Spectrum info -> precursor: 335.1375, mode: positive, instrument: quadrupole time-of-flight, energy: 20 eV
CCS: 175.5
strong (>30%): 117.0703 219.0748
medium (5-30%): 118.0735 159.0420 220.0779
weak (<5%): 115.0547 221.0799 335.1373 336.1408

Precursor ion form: [M+H]+. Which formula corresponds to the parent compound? C18H17F3N2O. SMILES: O=C(NCc1ccc(C(F)(F)F)cc1)NC1CCc2ccccc21.
